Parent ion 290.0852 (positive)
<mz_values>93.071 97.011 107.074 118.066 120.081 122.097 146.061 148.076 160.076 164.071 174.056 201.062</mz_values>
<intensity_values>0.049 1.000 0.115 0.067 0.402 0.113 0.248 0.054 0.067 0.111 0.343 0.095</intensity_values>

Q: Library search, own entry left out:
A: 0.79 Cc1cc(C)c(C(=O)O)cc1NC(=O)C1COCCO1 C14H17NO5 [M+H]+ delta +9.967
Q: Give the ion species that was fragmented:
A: [M+H]+
Q: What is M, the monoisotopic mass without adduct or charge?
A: 289.0773
Q: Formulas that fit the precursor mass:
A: C15H15NO3S (+2.3 ppm), C10H10F3N5O2 (-2.5 ppm), C15H12FNO4 (+10.0 ppm); 36 CHNOPSFCl formulas within 10 ppm
Q: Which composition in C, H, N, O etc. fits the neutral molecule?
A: C15H15NO3S
Q: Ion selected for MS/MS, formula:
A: C15H16NO3S+
Q: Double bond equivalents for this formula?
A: 9
Q: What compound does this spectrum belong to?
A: 2,4-dimethyl-5-[2-(thiophen-3-yl)acetamido]benzoic acid
Q: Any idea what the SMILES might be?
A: c1cc(CC(=O)Nc2cc(C(=O)O)c(C)cc2C)cs1
Q: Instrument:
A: Bruker timsTOF Pro 2
Q: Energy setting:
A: 40 eV
